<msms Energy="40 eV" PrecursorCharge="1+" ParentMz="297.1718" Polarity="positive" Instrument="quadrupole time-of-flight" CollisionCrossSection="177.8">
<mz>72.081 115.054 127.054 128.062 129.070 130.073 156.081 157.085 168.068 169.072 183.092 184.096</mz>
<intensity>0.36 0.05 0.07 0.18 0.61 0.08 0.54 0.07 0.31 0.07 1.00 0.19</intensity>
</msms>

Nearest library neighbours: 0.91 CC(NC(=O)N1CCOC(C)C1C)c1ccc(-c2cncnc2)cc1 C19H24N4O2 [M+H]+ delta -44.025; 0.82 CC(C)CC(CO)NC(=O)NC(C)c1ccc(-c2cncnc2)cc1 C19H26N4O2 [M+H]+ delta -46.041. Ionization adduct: [M+H-H2O]+. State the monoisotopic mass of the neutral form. 314.1743. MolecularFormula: C17H22N4O2. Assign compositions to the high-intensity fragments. 183.092 C12H11N2+; 168.068 C11H8N2+; 72.081 C4H10N+. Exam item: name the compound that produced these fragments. 3-(2-hydroxy-2-methylpropyl)-1-{1-[4-(pyrimidin-5-yl)phenyl]ethyl}urea. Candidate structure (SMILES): CC(NC(=O)NCC(C)(C)O)c1ccc(-c2cncnc2)cc1.
